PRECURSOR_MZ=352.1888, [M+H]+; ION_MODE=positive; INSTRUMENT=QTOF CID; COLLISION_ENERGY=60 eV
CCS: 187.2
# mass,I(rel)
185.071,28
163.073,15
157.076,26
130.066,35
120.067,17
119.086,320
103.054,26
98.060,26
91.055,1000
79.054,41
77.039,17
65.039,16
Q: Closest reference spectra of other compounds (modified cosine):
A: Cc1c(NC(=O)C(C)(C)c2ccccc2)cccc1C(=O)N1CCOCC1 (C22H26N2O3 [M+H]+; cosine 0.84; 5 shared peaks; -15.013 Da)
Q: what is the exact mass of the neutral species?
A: 351.1808
Q: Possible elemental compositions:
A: C18H21N7O (+2.2 ppm), C10H22F5N7O (+2.6 ppm), C18H26FN3OS (+9.9 ppm); 40 CHNOPSFCl formulas within 10 ppm
Q: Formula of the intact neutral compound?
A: C18H21N7O
Q: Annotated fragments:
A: 130.066 C9H8N+; 119.086 C9H11+; 79.054 C6H7+
Q: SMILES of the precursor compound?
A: CC(C)(C(=O)N1CCN(c2ccc3nnnn3n2)CC1)c1ccccc1
